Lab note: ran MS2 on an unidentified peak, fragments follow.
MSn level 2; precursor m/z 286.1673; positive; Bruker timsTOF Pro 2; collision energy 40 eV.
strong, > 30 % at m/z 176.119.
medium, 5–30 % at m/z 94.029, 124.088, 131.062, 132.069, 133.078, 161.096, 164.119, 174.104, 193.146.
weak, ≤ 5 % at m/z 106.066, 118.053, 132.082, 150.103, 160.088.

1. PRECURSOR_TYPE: [M+H]+
2. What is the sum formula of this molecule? C15H19N5O
3. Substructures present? amide; pyrrolidine
4. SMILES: CN(C)c1ccc(C2CCCN2C(=O)c2cc[nH]c2)nn1
